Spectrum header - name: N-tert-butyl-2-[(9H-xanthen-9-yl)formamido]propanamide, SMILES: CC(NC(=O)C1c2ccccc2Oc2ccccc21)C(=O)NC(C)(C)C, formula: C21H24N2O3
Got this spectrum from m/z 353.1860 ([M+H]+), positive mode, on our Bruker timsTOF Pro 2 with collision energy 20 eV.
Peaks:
below 5%: 74.098 [C4H12N+]
above 30% of base peak: 181.065 [C13H9O+] / 252.102 [C16H14NO2+] / 280.097 [C17H14NO3+]
